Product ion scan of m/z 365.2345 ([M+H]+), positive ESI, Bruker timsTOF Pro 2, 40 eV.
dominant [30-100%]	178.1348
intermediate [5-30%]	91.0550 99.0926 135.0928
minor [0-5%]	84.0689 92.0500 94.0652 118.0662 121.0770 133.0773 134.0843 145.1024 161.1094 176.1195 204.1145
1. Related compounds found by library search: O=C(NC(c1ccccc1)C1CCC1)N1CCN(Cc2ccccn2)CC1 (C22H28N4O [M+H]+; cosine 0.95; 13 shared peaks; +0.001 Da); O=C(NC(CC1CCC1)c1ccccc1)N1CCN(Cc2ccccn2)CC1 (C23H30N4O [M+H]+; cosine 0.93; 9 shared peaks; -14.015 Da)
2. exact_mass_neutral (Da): 364.2263
3. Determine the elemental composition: C22H28N4O
4. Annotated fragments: 178.1348 C10H16N3+, 176.1195 C10H14N3+, 135.0928 C8H11N2+, 99.0926 C5H11N2+, 92.0500 C6H6N+, 91.0550 C7H7+
5. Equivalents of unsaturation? 11
6. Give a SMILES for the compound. N1(C(=O)NC(Cc2ccccc2)C2CC2)CCN(Cc2ccccn2)CC1
